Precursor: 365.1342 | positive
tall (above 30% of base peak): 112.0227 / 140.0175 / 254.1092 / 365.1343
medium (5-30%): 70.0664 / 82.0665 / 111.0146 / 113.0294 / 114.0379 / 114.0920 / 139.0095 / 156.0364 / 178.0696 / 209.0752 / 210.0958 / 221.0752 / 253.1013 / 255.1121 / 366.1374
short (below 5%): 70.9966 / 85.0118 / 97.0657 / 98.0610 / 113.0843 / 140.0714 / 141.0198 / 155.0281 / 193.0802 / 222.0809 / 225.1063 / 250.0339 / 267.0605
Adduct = [M+H]+
Candidate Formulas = C18H21FN2O3S (+3.4 ppm), C18H16N6O3 (-4.0 ppm), C17H24Cl2F2N2 (-4.2 ppm), C14H27ClF2O4S (-4.8 ppm), C19H22FO4P (+8.1 ppm); 112 CHNOPSFCl formulas within 10 ppm
Formula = C18H21FN2O3S
Precursor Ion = C18H22FN2O3S+
Fragments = 114.0920 C6H12NO+, 82.0665 C5H8N+, 70.0664 C4H8N+
Smiles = COCC(NC(=O)c1sc(COc2ccc(F)cc2)nc1C)C1CC1
Instrument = Bruker timsTOF Pro 2
Collision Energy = 20/40/60 eV combined
Ccs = 195.1
